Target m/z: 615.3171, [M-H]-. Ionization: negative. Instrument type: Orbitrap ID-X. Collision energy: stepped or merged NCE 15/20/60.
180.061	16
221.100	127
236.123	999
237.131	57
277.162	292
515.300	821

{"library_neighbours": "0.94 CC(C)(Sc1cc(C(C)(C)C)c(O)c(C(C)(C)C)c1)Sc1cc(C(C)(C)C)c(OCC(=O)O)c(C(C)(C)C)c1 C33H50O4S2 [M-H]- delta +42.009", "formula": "C35H52O5S2", "groups": "carboxylic acid, ester, phenol, thioether, benzene ring", "smiles": "CC(C)(Sc1cc(C(C)(C)C)c(O)c(C(C)(C)C)c1)Sc1cc(C(C)(C)C)c(OC(=O)CCC(=O)O)c(C(C)(C)C)c1", "name": "Succinobucol"}
